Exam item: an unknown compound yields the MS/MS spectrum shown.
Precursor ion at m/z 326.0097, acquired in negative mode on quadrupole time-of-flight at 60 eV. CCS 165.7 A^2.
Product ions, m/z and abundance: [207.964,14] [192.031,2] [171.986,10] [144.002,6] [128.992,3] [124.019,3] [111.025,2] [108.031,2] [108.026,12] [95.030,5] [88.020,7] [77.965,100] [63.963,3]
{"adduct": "[M-H]-", "formula": "C11H15ClFNO3S2", "smiles": "CSCC(C)(O)CNS(=O)(=O)c1ccc(F)cc1Cl"}
